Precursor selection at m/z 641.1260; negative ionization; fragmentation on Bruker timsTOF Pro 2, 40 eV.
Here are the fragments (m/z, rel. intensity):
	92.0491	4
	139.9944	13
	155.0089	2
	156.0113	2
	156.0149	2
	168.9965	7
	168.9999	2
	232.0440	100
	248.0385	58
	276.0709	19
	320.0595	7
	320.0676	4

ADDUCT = [2M-H]-
NEUTRAL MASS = 321.0671
FORMULA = C15H15NO5S
NAME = 2-ethoxy-5-(phenylsulfamoyl)benzoic acid
SMILES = CCOc1ccc(S(=O)(=O)Nc2ccccc2)cc1C(=O)O
